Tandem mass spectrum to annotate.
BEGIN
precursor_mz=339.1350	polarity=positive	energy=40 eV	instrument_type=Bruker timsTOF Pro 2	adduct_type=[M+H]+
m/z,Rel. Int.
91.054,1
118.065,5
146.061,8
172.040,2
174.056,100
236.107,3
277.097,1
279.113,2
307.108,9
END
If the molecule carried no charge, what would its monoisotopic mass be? 338.1267
Determine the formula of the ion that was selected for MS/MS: C19H19N2O4+
Annotate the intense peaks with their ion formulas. 307.108 C18H15N2O3+; 174.056 C10H8NO2+; 146.061 C9H8NO+
Deduce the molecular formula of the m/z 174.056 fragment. C10H8NO2+
Which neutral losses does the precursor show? CH4O (methanol) to 307.108
Formula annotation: C19H18N2O4
DBE: 12
Groups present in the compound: ester, amide, lactam, methoxy, benzene ring
SMILES: C(=O)(Nc1cc(C(=O)OC)ccc1C)c1ccc2c(c1)CCC(=O)N2
